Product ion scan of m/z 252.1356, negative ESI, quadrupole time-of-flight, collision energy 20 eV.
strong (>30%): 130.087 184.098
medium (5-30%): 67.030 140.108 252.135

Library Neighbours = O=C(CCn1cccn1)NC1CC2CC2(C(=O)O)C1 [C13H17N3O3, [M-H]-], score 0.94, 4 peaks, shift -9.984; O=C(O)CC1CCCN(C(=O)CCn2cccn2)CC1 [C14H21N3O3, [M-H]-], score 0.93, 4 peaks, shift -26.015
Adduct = [M-H]-
Formula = C12H19N3O3
Precursor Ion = C12H18N3O3-
Smiles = CCC(C)C(NC(=O)CCn1ccnc1)C(=O)O
